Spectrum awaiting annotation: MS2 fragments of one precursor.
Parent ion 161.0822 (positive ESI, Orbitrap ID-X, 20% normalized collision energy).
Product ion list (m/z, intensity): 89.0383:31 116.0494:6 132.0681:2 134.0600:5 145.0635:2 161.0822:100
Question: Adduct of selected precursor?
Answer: [M+H]+
Question: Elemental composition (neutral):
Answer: C8H8N4
Question: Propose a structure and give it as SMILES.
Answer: NNc1nncc2ccccc12
Question: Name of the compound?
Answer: hydralazine
Question: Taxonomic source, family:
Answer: Asteraceae
